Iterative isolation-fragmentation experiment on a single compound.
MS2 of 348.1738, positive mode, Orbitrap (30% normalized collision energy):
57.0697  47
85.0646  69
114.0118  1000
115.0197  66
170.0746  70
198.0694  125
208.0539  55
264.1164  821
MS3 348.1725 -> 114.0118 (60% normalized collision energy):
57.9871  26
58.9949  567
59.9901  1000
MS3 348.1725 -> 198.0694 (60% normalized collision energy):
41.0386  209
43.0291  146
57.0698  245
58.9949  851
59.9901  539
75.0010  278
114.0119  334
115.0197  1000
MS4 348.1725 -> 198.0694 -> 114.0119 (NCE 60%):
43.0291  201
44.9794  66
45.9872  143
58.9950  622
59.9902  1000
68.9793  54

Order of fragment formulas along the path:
C18H26N3O2S+ -(C15H22O2)-> C3H4N3S+
C18H26N3O2S+ -(C10H14O)-> C8H12N3OS+ -(C5H8O)-> C3H4N3S+
{"adduct": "[M+H]+", "formula": "C18H25N3O2S", "smiles": "CCCCC(=O)Nc1nnc(COc2ccc(C(C)(C)C)cc2)s1"}
